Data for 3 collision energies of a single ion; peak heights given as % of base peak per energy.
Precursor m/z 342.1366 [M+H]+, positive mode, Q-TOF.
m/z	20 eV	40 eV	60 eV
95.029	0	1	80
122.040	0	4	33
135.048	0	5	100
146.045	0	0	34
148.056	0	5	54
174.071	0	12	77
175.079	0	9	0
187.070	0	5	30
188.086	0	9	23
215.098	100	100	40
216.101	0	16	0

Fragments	215.098 C13H12FN2+, 95.029 C6H4F+
Formula	C17H16FN5O2
Smiles	COC(=O)c1ncn(Cc2nn(-c3ccc(F)cc3)c3c2CCC3)n1
